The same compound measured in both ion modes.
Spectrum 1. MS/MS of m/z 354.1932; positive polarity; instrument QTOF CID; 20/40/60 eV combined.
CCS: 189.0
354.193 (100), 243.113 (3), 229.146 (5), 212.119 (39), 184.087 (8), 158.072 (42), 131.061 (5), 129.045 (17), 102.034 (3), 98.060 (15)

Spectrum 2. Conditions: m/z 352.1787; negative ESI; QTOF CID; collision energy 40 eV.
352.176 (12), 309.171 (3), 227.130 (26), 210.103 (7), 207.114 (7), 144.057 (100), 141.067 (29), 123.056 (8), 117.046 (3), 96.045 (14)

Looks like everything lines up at 353.1859 from 354.1932 as [M+H]+, 353.1860 from 352.1787 as [M-H]- neutral.
Best-fit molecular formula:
C19H23N5O2
Which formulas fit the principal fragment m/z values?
from the [M+H]+ precursor, 212.119 C13H14N3+, 184.087 C11H10N3+, 158.072 C9H8N3+, 129.045 C8H5N2+, 98.060 C5H8NO+
Structure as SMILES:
N1C(=O)CCCC1C(=O)N1CCCC1CNc1cnc2ccccc2n1
